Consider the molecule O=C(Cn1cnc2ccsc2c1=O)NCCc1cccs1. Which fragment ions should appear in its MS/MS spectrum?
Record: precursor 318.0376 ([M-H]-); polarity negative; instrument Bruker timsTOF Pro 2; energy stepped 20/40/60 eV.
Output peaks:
81.976  5, 107.991  7, 150.997  45 C6H3N2OS-, 165.013  100 C7H5N2OS-, 318.038  16 C14H12N3O2S2-
